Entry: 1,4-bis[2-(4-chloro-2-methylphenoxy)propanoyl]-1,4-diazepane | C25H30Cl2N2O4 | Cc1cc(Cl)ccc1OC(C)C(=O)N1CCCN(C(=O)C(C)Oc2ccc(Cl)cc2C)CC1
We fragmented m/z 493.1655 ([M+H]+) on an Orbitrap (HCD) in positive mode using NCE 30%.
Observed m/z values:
83.0729|22 [C5H9N+] 84.0808|4 [C5H10N+] 99.0917|4 [C5H11N2+] 101.1074|8 [C5H13N2+] 112.0758|8 [C6H10NO+] 153.1024|8 [C8H13N2O+] 155.1180|100 [C8H15N2O+] 156.1258|7 [C8H16N2O+] 167.1181|8 [C9H15N2O+] 169.0417|32 [C9H10ClO+] 181.1336|3 [C10H17N2O+] 183.1131|10 [C9H15N2O2+] 209.1287|71 [C11H17N2O2+] 210.1363|5 [C11H18N2O2+] 211.1444|43 [C11H19N2O2+] 279.1263|5 [C15H20ClN2O+] 295.1211|5 [C15H20ClN2O2+] 297.1368|27 [C15H22ClN2O2+] 323.1524|16 [C17H24ClN2O2+] 351.1469|13 [C18H24ClN2O3+]
